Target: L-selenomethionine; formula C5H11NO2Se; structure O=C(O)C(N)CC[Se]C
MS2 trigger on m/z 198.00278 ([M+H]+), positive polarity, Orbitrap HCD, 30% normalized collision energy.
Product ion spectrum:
mz|Abund
180.97565|22
151.99666|15
134.97011|20
108.95454|58
102.05443|16
56.04910|100
